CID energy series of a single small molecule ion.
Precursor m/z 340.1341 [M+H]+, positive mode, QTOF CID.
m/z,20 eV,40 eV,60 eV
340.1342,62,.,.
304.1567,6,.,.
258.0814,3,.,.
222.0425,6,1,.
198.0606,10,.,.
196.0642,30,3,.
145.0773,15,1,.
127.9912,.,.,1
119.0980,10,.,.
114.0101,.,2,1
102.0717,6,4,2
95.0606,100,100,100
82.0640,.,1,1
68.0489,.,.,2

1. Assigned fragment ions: 145.0773 C6H10FN2O+, 119.0980 C5H12FN2+, 95.0606 C5H7N2+
2. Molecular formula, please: C15H19ClFN5O
3. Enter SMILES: Cn1nccc1CN1CC(F)CC1CNC(=O)c1cc(Cl)c[nH]1
